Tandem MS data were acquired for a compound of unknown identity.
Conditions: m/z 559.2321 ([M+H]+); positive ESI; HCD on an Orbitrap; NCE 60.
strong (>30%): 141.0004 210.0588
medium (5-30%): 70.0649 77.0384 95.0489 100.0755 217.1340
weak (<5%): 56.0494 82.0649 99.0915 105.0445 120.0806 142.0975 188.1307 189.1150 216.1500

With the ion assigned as [M+H]+, the free molecule has mass 559.2321 - 1.0073 = 558.2248.
Taking C26H34N6O6S from the 251 candidates at 5 ppm (-2.2 ppm error, RDBE 13).
Fragment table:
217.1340 C13H17N2O+, loss of C13H18N4O5S
210.0588 C10H12NO2S+, loss of C16H23N5O4
141.0004 C6H5O2S+, loss of C20H30N6O4
120.0806 C8H10N+, loss of C18H25N5O6S; phenylalanine immonium
100.0755 C5H10NO+, loss of C21H25N5O5S
77.0384 C6H5+, loss of C20H30N6O6S; phenyl
70.0649 C4H8N+, loss of C22H27N5O6S; pyrrolinium (proline/pyrrolidine immonium)
Pieces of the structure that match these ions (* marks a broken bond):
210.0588 *C1CCCN1S(=O)(=O)c1ccccc1
141.0004 *S(=O)(=O)c1ccccc1
100.0755 *CCCCC(=O)N*
77.0384 *c1ccccc1
Everything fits NC(N)=NCCCCC(=O)Nc1ccc(CC(NC(=O)C2CCCN2S(=O)(=O)c2ccccc2)C(=O)O)cc1, a C26H34N6O6S molecule.
